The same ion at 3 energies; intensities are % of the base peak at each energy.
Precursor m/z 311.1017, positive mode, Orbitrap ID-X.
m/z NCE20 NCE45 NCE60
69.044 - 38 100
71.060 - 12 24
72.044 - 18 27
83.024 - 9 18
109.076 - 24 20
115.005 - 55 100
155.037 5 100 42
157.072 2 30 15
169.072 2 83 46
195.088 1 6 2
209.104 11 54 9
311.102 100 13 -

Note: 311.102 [C12H16ClN6O2+] is the top peak at low CE, replaced by 69.044 [C3H5N2+] once the energy is high.
{"adduct": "[M+H]+", "fragments": "209.104 C9H13N4O2+; 169.072 C6H9N4O2+; 157.072 C5H9N4O2+; 155.037 C7H8ClN2+; 115.005 C4H4ClN2+; 109.076 C6H9N2+; 69.044 C3H5N2+", "formula": "C12H15ClN6O2", "smiles": "COc1nc(OC)nc(N2CC(Cn3cc(Cl)cn3)C2)n1"}
